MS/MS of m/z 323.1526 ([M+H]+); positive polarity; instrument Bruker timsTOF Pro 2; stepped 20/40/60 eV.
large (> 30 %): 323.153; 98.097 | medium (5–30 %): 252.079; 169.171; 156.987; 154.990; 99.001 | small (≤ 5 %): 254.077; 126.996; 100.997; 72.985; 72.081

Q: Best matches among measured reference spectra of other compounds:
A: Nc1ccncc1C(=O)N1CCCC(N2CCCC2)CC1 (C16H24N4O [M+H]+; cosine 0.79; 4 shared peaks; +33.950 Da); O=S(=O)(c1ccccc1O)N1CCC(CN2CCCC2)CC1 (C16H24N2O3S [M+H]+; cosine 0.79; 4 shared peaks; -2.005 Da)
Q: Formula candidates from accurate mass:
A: C17H23ClN2O2 (+1.6 ppm), C9H21F3N4O5 (-3.4 ppm), C14H27ClN2O2S (-8.9 ppm); 39 CHNOPSFCl formulas within 10 ppm
Q: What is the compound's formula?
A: C17H23ClN2O2
Q: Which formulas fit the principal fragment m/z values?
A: 169.171 C10H21N2+; 154.990 C7H4ClO2+; 98.097 C6H12N+
Q: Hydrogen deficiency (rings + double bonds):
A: 7
Q: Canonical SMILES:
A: O=C(c1ccc(Cl)cc1O)N1CCCC(N2CCCC2)CC1
